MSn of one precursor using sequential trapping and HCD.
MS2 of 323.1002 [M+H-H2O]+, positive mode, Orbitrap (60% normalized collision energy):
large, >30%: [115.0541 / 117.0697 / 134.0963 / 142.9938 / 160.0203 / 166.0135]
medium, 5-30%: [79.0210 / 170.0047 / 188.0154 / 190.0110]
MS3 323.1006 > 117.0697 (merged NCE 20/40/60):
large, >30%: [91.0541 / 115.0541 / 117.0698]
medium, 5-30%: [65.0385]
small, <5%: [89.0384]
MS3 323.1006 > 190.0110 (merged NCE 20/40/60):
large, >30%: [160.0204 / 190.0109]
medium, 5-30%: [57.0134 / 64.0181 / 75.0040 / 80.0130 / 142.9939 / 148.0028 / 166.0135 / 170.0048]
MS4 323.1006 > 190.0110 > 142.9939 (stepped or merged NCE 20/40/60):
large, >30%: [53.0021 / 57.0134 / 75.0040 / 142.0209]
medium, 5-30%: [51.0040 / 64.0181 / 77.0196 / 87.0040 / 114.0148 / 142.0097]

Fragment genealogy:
C16H14F3N2O2+ -(C7H5F3N2O2)-> C9H9+
C16H14F3N2O2+ -(C9H11N)-> C7H3F3NO2+ -(CH2FN)-> C6HF2O2+
Q: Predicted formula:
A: C16H15F3N2O3
Q: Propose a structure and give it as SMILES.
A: CC(O)(CNC(=O)c1c[nH]c(=O)c(C(F)(F)F)c1)c1ccccc1
